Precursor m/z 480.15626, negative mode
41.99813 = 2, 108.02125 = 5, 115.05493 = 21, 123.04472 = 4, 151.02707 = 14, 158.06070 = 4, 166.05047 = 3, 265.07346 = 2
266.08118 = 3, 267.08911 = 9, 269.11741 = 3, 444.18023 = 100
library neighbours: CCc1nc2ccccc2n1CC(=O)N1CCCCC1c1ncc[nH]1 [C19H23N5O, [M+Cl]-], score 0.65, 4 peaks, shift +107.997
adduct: [M+Cl]-
candidate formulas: C14H29ClF5N5O3 (-2.4 ppm), C15H27N9O5S (+2.9 ppm), C13H29F2N9O2S2 (+3.3 ppm), C27H27NO5 (-4.6 ppm); 78 CHNOPSFCl formulas within 5 ppm
formula: C27H27NO5
fragments: 444.18023 C27H26NO5-, 267.08911 C16H13NO3-, 158.06070 C10H8NO-, 123.04472 C7H7O2-, 115.05493 C9H7-
groups: carboxylic acid, amide, methoxy, benzene ring
smiles: COc1ccc(C(=O)NC2(C(=O)O)Cc3ccccc3C2)cc1OCCc1cccc(C)c1
instrument: Orbitrap ID-X
collision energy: merged NCE 15/20/60
